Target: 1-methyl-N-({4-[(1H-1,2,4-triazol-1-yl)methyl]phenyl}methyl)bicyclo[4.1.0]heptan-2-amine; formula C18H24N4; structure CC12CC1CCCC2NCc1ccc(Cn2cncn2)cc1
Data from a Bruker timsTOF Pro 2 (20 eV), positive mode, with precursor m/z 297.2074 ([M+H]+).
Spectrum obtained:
strong (>30%): 109.102 [C8H13+]
medium (5-30%): 67.055 [C5H7+] 120.081 [C8H10N+] 172.087 [C10H10N3+] 189.114 [C10H13N4+] 297.208 [C18H25N4+]
weak (<5%): 81.070 [C6H9+] 201.113 [C11H13N4+]
